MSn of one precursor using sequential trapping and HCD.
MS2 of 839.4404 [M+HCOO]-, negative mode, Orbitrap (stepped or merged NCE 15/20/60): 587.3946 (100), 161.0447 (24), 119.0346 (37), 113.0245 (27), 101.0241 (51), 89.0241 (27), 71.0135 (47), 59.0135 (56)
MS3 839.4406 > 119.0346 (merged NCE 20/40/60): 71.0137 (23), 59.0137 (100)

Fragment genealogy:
C43H67O16- -(C39H60O12)-> C4H7O4-
Question: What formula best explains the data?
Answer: C42H66O14
Question: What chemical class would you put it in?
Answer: Lipids and lipid-like molecules > Prenol lipids > Terpene glycosides
Question: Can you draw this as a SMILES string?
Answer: CC1OC(OC2CCC3(C)C(CCC4(C)C3CC=C3C5CC(C)(C)CCC5(C(=O)OC5OC(CO)C(O)C(O)C5O)CCC34C(=O)O)C2(C)C)C(O)C(O)C1O
Question: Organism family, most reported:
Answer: Rubiaceae
